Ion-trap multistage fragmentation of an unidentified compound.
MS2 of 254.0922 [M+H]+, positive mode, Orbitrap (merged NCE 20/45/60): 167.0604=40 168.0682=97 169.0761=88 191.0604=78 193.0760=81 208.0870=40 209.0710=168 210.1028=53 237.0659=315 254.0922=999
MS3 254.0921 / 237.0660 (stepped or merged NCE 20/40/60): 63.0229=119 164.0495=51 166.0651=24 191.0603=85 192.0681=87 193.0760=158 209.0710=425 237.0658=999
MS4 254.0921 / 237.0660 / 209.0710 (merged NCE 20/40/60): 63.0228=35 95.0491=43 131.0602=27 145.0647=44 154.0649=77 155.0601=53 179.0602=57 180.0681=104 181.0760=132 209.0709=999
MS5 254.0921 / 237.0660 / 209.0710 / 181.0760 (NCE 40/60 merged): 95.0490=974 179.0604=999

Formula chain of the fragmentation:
C14H12N3O2+, minus H3N gives C14H9N2O2+, minus CO gives C13H9N2O+, minus CO gives C12H9N2+
formula	C14H11N3O2
smiles	n1(-c2ccccc2)nc(C)c2cc(C(=O)O)cnc21
